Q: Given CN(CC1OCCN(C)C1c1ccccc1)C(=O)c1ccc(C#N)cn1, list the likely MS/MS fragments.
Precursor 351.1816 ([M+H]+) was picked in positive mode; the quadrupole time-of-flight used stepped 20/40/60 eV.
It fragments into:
tall: 103.0298 [C6H3N2+], 131.0246 [C7H3N2O+], 174.0669 [C9H8N3O+], 190.1233 [C12H16NO+], 351.1820 [C20H23N4O2+]. medium: 76.0192 [C5H2N+], 99.0684. short: 91.0549 [C7H7+], 115.0548 [C9H7+], 117.0706 [C9H9+], 121.0403, 144.0814 [C10H10N+], 149.0353, 278.1297 [C17H16N3O+].
CCS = 189.7
